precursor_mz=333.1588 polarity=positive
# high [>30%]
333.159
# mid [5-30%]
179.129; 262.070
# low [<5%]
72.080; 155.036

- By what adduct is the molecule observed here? [M+H]+
- Formulas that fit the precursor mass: C16H21ClN6 (-0.3 ppm), C11H26FN2O6P (+0.8 ppm), C11H18F2N8O2 (-1.7 ppm), C13H21F5N2O2 (-2.4 ppm), C21H20N2O2 (-2.9 ppm); 25 CHNOPSFCl formulas within 5 ppm
- Proposed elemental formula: C16H21ClN6
- Title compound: 2-[4-(5-chloropyridin-2-yl)piperazin-1-yl]-N,N,6-trimethylpyrimidin-4-amine
- Report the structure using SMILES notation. Cc1cc(N(C)C)nc(N2CCN(c3ccc(Cl)cn3)CC2)n1
- Instrument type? Orbitrap ID-X
- Which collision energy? NCE 20
